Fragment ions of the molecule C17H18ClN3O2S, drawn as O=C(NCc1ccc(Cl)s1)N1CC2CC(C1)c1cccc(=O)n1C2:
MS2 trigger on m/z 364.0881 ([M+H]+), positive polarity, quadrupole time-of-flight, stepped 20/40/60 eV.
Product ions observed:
m/e int assignment
87.0003 2
130.9722 100 C5H4ClS+
146.0607 2 C9H8NO+
160.0761 6 C10H10NO+
174.0917 2 C11H12NO+
217.0977 8 C12H13N2O2+
246.1244 13 C13H16N3O2+
328.1119 3 C17H18N3O2S+
364.0887 24 C17H19ClN3O2S+
